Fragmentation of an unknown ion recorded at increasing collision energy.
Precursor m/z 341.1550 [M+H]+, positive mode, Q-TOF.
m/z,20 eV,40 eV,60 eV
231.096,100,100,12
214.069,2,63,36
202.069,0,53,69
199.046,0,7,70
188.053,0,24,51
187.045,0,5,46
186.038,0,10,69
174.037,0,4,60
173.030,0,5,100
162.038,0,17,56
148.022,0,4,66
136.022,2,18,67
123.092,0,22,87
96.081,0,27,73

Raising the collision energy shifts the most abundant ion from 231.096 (C13H15N2S+) to 173.030 (C10H7NS+).
FRAGMENTS	231.096 C13H15N2S+, 214.069 C13H12NS+, 202.069 C12H12NS+, 199.046 C12H9NS+, 188.053 C11H10NS+, 187.045 C11H9NS+, 186.038 C11H8NS+, 174.037 C10H8NS+
FORMULA	C17H20N6S
SMILES	c1ccc2sc(C3CCCCN3Cc3nnnn3C3CC3)nc2c1
